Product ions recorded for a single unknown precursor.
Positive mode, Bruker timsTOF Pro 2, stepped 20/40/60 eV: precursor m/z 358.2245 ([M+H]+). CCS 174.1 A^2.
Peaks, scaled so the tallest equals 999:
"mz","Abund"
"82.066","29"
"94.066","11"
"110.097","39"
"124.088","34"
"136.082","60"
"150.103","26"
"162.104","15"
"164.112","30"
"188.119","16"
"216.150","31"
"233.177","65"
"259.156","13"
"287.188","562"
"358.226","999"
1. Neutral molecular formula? C19H27N5O2
2. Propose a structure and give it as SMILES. CC(=O)N1CC(C(=O)N2C3CCC2CN(c2cc(C)nc(C)n2)CC3)C1
